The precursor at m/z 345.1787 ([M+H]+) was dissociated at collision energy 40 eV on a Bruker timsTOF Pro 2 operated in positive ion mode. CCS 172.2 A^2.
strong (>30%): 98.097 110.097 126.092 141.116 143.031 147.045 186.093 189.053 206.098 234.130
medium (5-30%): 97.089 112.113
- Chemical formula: C17H23F3N2O2
- Structural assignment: c1ccc(C(F)(F)F)c(OC(C)C(=O)N2CCCC(CNC)C2)c1
